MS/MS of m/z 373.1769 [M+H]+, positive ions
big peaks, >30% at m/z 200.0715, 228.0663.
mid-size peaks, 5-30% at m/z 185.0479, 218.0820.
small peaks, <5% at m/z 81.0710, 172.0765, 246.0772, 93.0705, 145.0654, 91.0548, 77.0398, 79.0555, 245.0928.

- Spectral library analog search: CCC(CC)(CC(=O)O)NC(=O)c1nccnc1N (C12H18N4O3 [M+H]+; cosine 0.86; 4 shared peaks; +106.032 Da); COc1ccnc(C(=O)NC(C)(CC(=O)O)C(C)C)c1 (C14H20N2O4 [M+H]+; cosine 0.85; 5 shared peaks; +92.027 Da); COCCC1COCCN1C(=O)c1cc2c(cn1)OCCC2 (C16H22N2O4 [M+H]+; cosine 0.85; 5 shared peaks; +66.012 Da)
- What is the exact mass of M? 372.1685
- Formula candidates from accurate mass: C13H24N8O3S (+1.1 ppm), C20H24N2O5 (+3.0 ppm), C17H25F5O3 (-7.4 ppm), C18H24N6OS (-9.7 ppm); 78 CHNOPSFCl formulas within 10 ppm
- Formula: C20H24N2O5
- Peak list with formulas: 228.0663 C13H10NO3+, 200.0715 C12H10NO2+, 185.0479 C11H7NO2+
- Structural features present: amide; alcohol; methoxy; benzene ring; pyridine
- Connectivity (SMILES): COc1cccc(Oc2ccc(C(=O)NC3(CCO)CCOCC3)nc2)c1
- MS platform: Bruker timsTOF Pro 2
- Which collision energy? 40 eV
- CCS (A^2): 193.9
